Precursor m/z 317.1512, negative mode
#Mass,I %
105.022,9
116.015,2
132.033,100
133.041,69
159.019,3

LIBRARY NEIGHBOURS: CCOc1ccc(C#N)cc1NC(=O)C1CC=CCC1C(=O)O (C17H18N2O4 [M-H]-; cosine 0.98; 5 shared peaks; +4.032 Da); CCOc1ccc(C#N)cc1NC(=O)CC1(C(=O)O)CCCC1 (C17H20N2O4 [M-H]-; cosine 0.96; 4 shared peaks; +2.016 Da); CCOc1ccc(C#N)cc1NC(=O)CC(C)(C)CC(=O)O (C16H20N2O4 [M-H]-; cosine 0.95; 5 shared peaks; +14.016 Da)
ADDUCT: [M-H]-
CANDIDATE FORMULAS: C17H22N2O4 (+1.6 ppm), C18H18N6 (-2.6 ppm), C10H19FN8O3 (+6.5 ppm); 33 CHNOPSFCl formulas within 10 ppm
FORMULA: C17H22N2O4
SMILES: CCOc1ccc(C#N)cc1NC(=O)CC(CC)(CC)C(=O)O
NAME: 3-[(5-cyano-2-ethoxyphenyl)carbamoyl]-2,2-diethylpropanoic acid
INSTRUMENT: Bruker timsTOF Pro 2
COLLISION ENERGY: 60 eV
CCS: 175.3
